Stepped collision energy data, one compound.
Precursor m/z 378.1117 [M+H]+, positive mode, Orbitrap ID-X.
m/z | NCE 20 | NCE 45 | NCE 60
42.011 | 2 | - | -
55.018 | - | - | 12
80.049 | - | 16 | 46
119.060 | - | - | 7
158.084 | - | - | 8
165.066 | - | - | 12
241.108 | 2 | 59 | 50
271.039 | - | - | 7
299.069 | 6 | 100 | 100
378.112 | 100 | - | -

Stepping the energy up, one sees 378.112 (C20H17ClN5O+) lose its lead to 299.069 (C15H12ClN4O+).
Question: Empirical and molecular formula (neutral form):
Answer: C20H16ClN5O
Question: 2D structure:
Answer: O=C1CCCC2=C1C(c1ccccc1Cl)N1NC(c3ccncc3)=NC1=N2
